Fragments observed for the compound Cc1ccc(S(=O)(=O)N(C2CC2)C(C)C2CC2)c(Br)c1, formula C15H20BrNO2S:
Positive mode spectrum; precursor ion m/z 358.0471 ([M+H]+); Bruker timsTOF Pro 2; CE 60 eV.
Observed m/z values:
67.055 7 C5H7+
70.066 11
82.065 14 C5H8N+
89.039 49 C7H5+
90.047 100 C7H6+
96.080 12 C6H10N+
168.966 23 C7H6Br+
